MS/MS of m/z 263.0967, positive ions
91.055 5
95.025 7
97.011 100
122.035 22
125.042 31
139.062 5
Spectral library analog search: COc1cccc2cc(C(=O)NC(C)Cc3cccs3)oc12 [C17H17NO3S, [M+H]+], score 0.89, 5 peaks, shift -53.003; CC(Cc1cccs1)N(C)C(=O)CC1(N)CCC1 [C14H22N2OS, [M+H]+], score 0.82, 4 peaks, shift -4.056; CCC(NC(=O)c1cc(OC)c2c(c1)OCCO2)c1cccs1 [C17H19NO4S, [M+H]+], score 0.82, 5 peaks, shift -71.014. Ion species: [M+H]+. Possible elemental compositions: C12H20ClO2P (+1.8 ppm), C6H13F3N4O4 (+2.0 ppm), C12H14N4OS (+2.3 ppm), C10H16FN2O3P (+4.5 ppm); 23 CHNOPSFCl formulas within 10 ppm. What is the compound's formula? C12H14N4OS. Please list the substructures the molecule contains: amide; thiophene; pyrimidine. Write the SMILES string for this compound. c1(N)ncncc1C(=O)NC(CC)c1cccs1. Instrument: Bruker timsTOF Pro 2. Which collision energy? 40 eV. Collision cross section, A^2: 164.5.
